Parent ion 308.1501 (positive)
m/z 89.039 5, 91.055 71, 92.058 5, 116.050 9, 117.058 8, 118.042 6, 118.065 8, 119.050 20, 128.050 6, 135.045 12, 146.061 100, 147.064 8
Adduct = [M+H]+
Formula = C16H21NO5
Fragments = 146.061 C9H8NO+; 135.045 C8H7O2+; 119.050 C8H7O+; 116.050 C8H6N+; 91.055 C7H7+
Diagnostic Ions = 91.055 = benzyl/tropylium
Smiles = O=C(O)CCNC(=O)c1ccccc1COC1CCOCC1
Name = 3-({2-[(oxan-4-yloxy)methyl]phenyl}formamido)propanoic acid
Instrument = Bruker timsTOF Pro 2
Collision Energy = 60 eV
Ccs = 174.9
